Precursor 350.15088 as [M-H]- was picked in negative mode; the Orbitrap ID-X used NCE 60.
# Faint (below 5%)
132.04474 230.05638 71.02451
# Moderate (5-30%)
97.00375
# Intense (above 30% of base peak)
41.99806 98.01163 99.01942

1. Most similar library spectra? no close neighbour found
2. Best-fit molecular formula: C20H21N3O3
3. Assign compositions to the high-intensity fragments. 99.01942 C3H3N2O2-, 98.01163 C3H2N2O2-, 97.00375 C3HN2O2-, 41.99806 CNO-
4. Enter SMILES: O=C(Nc1ccc(CC2NC(=O)NC2=O)cc1)C(C)(C)c1ccccc1
